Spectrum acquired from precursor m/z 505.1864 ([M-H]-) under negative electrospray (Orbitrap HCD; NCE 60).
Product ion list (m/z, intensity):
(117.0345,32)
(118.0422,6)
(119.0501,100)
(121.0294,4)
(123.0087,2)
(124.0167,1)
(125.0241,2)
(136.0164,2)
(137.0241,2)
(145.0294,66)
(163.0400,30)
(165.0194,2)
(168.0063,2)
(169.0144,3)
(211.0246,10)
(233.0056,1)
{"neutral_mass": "506.1941", "precursor_ion": "C29H29O8-", "fragments": "145.0294 C9H5O2-, 119.0501 C8H7O-, 117.0345 C8H5O-", "diagnostic_ions": "163.0400 = coumarate", "formula": "C29H30O8", "rdbe": "15", "class": "Tetrahydrofuran lignans", "np_class": "Shikimates and Phenylpropanoids / Lignans", "groups": "ester; phenol; methoxy; benzene ring", "name": "Lariciresinol p-coumarate", "smiles": "c1(OC)cc(CC2COC(c3ccc(O)c(OC)c3)C2COC(=O)C=Cc2ccc(O)cc2)ccc1O", "reported_from": "Larix gmelinii"}
